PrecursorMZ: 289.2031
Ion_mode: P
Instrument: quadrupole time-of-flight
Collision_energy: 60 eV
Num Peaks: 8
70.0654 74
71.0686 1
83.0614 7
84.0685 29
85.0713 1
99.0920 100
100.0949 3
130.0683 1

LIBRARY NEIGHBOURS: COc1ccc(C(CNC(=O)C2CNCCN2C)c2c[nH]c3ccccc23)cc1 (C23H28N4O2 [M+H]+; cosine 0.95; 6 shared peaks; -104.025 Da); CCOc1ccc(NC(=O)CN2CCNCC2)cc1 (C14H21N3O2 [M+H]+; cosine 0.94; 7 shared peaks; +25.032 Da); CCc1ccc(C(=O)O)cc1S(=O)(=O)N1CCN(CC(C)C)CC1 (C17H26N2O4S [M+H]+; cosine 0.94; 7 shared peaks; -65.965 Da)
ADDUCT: [M+H]+
CANDIDATE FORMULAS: C16H24N4O (+2.8 ppm), C14H29N2O2P (-2.9 ppm), C16H32S2 (+4.4 ppm), C11H24F4N4 (+7.3 ppm), C13H28N4OS (-8.9 ppm); 9 CHNOPSFCl formulas within 10 ppm
FORMULA: C16H24N4O
FRAGMENTS: 99.0920 C5H11N2+, 84.0685 C4H8N2+, 83.0614 C4H7N2+, 70.0654 C4H8N+
GROUPS: amide; secondary amine; tertiary amine; pyridine; piperidine; piperazine
SMILES: N1(CC(=O)N2CCC(c3ccncc3)CC2)CCNCC1
